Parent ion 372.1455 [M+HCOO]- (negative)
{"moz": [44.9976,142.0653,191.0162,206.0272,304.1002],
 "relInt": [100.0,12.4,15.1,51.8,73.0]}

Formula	C19H21NO4
Fragments	44.9976 CHO2-
Rdbe	10
Smiles	CCOC(=O)c1c(C)n(CCO)c2c1cc(OC)c1ccccc12
Instrument	Orbitrap ID-X
Collision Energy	NCE 15/20/60 merged
